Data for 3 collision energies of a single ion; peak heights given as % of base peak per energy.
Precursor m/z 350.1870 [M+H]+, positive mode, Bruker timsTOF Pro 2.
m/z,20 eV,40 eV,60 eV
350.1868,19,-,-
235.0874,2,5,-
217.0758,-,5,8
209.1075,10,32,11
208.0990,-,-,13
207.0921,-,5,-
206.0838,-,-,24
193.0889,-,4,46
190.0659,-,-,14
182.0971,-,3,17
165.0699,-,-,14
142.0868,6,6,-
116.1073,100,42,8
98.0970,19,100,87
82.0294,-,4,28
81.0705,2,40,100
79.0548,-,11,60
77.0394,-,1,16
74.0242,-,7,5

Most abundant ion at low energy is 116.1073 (C6H14NO+); at high energy it is 81.0705 (C6H9+).
- MS2 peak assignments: 209.1075 C14H13N2+, 208.0990 C14H12N2+, 206.0838 C14H10N2+, 193.0889 C14H11N+, 190.0659 C14H8N+, 116.1073 C6H14NO+, 98.0970 C6H12N+, 82.0294 C4H4NO+
- Which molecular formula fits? C21H23N3O2
- Name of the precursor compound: rac-(2R,5S)-5-hydroxy-2-methyl-N-(2-phenyl-1H-indol-3-yl)piperidine-1-carboxamide
- Any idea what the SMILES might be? CC1CCC(O)CN1C(=O)Nc1c(-c2ccccc2)[nH]c2ccccc12
